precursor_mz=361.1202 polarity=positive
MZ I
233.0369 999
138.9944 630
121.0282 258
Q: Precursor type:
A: [M+H]+
Q: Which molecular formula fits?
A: C20H21ClO4
Q: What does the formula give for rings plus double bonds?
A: 10
Q: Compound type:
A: Benzenoids > Benzene and substituted derivatives > Benzophenones
Q: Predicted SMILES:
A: CC(C)OC(=O)C(C)(C)Oc1ccc(C(=O)c2ccc(Cl)cc2)cc1
Q: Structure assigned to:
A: fenofibrate
Q: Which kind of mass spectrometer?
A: Orbitrap ID-X
Q: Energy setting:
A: 30% (normalized)
